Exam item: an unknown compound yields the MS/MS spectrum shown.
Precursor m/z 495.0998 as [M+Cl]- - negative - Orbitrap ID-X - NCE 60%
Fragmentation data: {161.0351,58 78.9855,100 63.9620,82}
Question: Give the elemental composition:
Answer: C22H24N2O7S
Question: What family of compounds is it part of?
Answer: Organoheterocyclic compounds > Isoindoles and derivatives > Isoindolines
Question: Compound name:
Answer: Apremilast
Question: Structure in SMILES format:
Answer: c1ccc2c(c1NC(C)=O)C(=O)N(C(CS(C)(=O)=O)c1ccc(OC)c(OCC)c1)C2=O
